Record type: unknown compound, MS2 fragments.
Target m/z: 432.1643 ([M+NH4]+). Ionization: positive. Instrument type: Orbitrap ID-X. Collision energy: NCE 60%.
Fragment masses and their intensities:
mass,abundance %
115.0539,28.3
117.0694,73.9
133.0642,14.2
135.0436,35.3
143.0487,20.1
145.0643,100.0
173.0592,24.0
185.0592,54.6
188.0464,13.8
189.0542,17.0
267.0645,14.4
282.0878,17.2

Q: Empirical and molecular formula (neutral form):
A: C22H22O8
Q: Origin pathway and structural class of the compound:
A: Shikimates and Phenylpropanoids; Lignans
Q: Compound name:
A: podophyllotoxin
Q: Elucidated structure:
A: COc1cc(C2c3cc4c(cc3C(O)C3COC(=O)C23)OCO4)cc(OC)c1OC
